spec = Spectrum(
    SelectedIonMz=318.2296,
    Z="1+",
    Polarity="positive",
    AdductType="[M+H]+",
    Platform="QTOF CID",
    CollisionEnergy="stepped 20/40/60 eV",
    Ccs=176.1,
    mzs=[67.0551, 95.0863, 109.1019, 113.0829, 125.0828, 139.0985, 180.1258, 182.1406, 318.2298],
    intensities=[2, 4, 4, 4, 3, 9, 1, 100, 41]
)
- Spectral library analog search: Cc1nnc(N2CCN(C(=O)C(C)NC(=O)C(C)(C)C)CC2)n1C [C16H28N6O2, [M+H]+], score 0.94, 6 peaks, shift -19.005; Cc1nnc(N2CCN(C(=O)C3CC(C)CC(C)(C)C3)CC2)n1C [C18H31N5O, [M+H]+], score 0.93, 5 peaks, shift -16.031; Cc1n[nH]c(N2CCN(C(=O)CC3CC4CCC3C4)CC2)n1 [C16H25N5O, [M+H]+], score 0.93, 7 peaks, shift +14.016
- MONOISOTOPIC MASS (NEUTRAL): 317.2216
- MolecularFormula: C17H27N5O
- Annotate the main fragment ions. 182.1406 C8H16N5+; 139.0985 C6H11N4+; 113.0829 C4H9N4+; 109.1019 C8H13+; 95.0863 C7H11+
- What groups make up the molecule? amide, piperazine
- Structure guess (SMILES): Cc1nnc(N2CCN(C(=O)CC3CC4CCC3C4)CC2)n1C
